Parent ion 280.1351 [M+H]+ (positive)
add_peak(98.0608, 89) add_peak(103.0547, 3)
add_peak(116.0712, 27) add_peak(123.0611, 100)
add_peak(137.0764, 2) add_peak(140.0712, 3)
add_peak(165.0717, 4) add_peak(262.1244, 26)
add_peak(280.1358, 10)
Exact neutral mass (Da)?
279.1271
Top-ranked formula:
C15H18FNO3
Assign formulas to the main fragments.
262.1244 C15H17FNO2+, 165.0717 C10H10FO+, 140.0712 C7H10NO2+, 123.0611 C8H8F+, 116.0712 C5H10NO2+, 103.0547 C8H7+, 98.0608 C5H8NO+
Losses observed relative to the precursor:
H2O (water) to 262.1244
Predicted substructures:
carboxylic acid; amide; benzene ring; aryl fluoride
Identified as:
(1s,3s)-3-[3-(4-fluorophenyl)butanamido]cyclobutane-1-carboxylic acid
Predicted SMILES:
C(=O)(CC(C)c1ccc(F)cc1)NC1CC(C(=O)O)C1
Instrument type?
Bruker timsTOF Pro 2
Energy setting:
20 eV
CCS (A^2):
164.7
